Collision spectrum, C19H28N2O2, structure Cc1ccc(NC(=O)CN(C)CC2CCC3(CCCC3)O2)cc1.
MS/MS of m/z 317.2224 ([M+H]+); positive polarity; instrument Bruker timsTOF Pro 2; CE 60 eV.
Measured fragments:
strong (>30%): 77.039 [C6H5+] 79.055 [C6H7+] 91.055 [C7H7+] 93.070 [C7H9+] 95.086 [C7H11+] 120.081 [C8H10N+]
medium (5-30%): 67.055 [C5H7+] 70.066 [C4H8N+] 81.071 [C6H9+] 82.066 [C5H8N+] 84.082 [C5H10N+] 88.076 [C4H10NO+] 94.067 [C6H8N+] 96.081 [C6H10N+] 100.076 [C5H10NO+] 105.071 [C8H9+] 108.081 [C7H10N+] 121.102 [C9H13+] 131.073 [C9H9N+] 182.156 [C11H20NO+]
